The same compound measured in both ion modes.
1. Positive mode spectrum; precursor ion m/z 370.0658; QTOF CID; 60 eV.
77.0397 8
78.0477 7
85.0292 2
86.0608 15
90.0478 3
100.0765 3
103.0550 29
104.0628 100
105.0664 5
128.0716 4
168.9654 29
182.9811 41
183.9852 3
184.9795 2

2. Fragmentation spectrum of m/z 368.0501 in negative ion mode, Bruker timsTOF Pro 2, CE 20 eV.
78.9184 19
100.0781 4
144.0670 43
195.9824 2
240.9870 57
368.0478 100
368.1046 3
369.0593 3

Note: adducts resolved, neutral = 369.0585 from 370.0658 as [M+H]+, 369.0574 from 368.0501 as [M-H]-.
Q: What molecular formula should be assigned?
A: C16H20BrNO4
Q: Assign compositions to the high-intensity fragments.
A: from the [M-H]- precursor, 144.0670 C6H10NO3-; 100.0781 C5H10NO-; 78.9184 Br-
Q: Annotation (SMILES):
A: CC(CC(=O)N1CCOC(CC(=O)O)C1)c1ccccc1Br
